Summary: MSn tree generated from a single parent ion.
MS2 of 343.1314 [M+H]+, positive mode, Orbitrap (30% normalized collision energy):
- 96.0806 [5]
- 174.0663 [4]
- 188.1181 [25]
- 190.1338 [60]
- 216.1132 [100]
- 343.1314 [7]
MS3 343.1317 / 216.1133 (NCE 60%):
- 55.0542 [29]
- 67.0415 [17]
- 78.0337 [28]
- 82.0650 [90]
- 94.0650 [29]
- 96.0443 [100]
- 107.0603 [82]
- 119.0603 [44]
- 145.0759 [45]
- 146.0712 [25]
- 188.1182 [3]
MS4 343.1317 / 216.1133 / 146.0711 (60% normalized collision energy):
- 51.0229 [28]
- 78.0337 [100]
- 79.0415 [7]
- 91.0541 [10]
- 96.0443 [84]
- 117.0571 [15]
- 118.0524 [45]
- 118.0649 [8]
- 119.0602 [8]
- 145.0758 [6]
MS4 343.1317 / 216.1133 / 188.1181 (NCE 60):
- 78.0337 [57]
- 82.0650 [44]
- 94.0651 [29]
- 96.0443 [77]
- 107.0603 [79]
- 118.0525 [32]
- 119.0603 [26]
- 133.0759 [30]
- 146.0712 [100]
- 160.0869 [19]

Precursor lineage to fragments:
C18H20ClN4O+, minus C6H6ClN gives C12H14N3O+, minus CO gives C11H14N3+
Deduce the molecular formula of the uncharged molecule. C18H19ClN4O
Structure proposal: N1(c2ccccn2)CC2CCN(C(=O)Nc3ccccc3Cl)C2C1
